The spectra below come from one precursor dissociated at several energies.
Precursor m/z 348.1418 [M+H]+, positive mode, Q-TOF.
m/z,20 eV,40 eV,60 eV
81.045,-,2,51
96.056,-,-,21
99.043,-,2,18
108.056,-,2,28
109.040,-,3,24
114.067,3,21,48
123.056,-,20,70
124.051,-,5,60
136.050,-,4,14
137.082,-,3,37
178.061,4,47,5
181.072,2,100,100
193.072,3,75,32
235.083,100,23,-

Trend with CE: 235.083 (C10H11N4O3+) dominant early, 181.072 (C7H9N4O2+) dominant late.
Fragments	235.083 C10H11N4O3+, 193.072 C8H9N4O2+, 181.072 C7H9N4O2+, 178.061 C8H8N3O2+, 137.082 C6H9N4+, 136.050 C6H6N3O+, 124.051 C5H6N3O+, 123.056 C6H7N2O+
Formula	C14H17N7O4
Smiles	C(CC(=O)Nc1cc(OC)[nH]n1)n1cnc2c1c(=O)n(C)c(=O)n2C
